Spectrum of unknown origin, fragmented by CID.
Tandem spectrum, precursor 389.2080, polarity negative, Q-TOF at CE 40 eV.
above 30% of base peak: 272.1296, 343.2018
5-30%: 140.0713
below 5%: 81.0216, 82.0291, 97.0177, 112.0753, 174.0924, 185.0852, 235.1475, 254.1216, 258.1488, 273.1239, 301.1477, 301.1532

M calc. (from [M+HCOO]-): 389.2080 - 44.9982 = 344.2098 Da
Accurate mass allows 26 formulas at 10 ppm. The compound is C20H28N2O3 (-0.6 ppm, 8 rings plus double bonds).
Fragments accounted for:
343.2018 C20H27N2O3-, loss of formic acid from the adduct (CH2O2)
272.1296 C16H18NO3-, loss of C5H11NO2
185.0852 C12H11NO-, loss of C9H18NO4
140.0713 C7H10NO2-, loss of C14H19NO3
97.0177 C4H3NO2-, loss of C17H26NO3
Matched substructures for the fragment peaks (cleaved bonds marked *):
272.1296 *C(=O)CC(*)C(=O)NC1(c2ccc(OC)cc2)CCCC1
185.0852 *C(=O)NC1(c2ccc(*)cc2)CCCC1
Final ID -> COc1ccc(C2(NC(=O)C3CC(=O)N(C(C)C)C3)CCCC2)cc1 | C20H28N2O3
Remember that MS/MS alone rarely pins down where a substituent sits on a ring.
